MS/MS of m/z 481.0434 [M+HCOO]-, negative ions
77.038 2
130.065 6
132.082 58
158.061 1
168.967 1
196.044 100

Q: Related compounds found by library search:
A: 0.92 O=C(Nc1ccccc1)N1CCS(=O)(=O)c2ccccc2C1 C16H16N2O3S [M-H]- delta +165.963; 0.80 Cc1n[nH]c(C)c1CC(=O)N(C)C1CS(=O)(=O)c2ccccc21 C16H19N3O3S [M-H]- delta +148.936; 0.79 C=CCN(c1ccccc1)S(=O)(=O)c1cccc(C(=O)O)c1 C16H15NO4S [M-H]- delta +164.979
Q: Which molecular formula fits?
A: C19H21BrN2O3S
Q: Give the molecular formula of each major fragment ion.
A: 196.044 C9H10NO2S-; 132.082 C9H10N-; 130.065 C9H8N-
Q: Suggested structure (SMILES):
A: CC(Cc1ccccc1Br)NC(=O)N1CCS(=O)(=O)c2ccccc2C1
Q: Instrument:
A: Bruker timsTOF Pro 2
Q: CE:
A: 40 eV
Q: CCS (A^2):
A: 193.0
